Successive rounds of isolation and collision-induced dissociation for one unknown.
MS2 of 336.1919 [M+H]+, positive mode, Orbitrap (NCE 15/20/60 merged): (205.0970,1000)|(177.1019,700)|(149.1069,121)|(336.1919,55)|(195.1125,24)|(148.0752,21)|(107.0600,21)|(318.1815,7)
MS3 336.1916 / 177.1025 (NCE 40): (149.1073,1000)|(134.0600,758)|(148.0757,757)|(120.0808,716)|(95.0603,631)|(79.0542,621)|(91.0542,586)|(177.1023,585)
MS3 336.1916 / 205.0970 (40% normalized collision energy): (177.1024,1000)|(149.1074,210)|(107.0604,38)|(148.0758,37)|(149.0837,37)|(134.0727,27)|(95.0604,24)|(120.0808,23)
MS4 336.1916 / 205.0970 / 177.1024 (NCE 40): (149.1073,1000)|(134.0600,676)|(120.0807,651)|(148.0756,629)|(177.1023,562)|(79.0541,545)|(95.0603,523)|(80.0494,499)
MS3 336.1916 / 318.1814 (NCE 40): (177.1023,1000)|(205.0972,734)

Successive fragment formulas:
C17H26N3O4+, minus C7H13NO3 gives C10H13N2O+
C17H26N3O4+, minus C6H13NO2 gives C11H13N2O2+, minus CO gives C10H13N2O+
C17H26N3O4+, minus H2O gives C17H24N3O3+
Assigned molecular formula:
C17H25N3O4
Top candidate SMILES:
CC(C)CC(NC(=O)Cn1nc2c(cc1=O)CCCCC2)C(=O)O
